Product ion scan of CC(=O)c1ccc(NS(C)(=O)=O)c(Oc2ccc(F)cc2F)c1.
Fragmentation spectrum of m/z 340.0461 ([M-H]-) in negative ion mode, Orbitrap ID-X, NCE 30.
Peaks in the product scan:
#1 63.9623=0.03 "O2S-"
#2 78.9857=0.25 "CH3O2S-"
#3 213.0592=0.03 "C13H8FNO-"
#4 241.0538=0.18 "C14H8FNO2-"
#5 242.0615=1.00 "C14H9FNO2-"
#6 320.0385=0.04 "C15H11FNO4S-"
